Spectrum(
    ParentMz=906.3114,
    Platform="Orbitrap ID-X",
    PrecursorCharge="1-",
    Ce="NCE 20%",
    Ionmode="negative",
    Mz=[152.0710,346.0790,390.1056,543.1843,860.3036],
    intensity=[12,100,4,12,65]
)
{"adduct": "[M+HCOO]-", "formula": "C43H46F3N7O7S", "fragments": "860.3036 C43H45F3N7O7S-", "rdbe": "23", "smiles": "Cc1ncsc1-c1ccc(CNC(=O)C2CC(O)CN2C(=O)C(NC(=O)COCCOc2ccc(-c3cc(Nc4ccc(OC(F)(F)F)cc4)ncn3)cc2)C(C)(C)C)cc1"}
